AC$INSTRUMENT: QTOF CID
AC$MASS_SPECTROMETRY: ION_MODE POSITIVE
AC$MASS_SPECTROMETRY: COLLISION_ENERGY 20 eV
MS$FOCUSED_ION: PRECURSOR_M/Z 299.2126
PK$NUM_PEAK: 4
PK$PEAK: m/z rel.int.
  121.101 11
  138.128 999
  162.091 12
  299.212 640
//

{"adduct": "[M+H]+", "neutral_mass": "298.2045", "fragments": "138.128 C9H16N+", "formula": "C19H26N2O", "groups": "amide, secondary amine, benzene ring, piperidine", "smiles": "c1ccc(C)c2c1N(C(=O)C1CCC3CCCCC3N1)CC2"}
